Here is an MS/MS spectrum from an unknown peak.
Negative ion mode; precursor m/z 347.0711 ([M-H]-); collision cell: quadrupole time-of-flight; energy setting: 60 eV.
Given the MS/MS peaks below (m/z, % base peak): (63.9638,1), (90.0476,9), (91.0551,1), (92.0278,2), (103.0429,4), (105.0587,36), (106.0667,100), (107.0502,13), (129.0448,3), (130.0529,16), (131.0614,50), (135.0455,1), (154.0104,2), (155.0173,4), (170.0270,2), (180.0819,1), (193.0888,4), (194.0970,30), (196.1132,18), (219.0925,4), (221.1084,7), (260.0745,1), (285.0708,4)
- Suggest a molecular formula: C16H16N2O5S
- Which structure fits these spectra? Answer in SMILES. Cc1cc(S(=O)(=O)Nc2cccc(C)c2C(N)=O)ccc1C(=O)O
